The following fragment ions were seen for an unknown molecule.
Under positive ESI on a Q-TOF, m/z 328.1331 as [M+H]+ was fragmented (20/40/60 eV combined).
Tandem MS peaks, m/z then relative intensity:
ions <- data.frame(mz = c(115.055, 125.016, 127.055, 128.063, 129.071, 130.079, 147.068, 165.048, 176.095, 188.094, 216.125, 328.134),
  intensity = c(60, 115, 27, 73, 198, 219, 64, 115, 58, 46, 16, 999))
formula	C17H18ClN5
smiles	Cc1nc(N2CCCC2c2ccc(Cl)cc2)c2cnn(C)c2n1
